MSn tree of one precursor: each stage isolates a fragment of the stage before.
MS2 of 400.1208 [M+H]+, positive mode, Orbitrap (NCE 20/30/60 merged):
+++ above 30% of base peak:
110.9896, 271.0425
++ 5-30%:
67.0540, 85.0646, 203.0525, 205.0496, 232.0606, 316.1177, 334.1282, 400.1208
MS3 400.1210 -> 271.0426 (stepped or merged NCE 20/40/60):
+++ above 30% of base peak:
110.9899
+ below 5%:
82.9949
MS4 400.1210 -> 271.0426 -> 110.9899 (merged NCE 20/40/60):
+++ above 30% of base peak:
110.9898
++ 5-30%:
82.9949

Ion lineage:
C21H22NO5S+ -(C6H11NO2)-> C15H11O3S+ -(C10H8O2)-> C5H3OS+
FORMULA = C21H21NO5S
SMILES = C1CCC(CN2C(=O)C(O)=C(C(=O)c3cccs3)C2c2cccc(OC)c2)O1
NAME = 4-hydroxy-2-(3-methoxyphenyl)-1-(oxolan-2-ylmethyl)-3-(thiophene-2-carbonyl)-2H-pyrrol-5-one
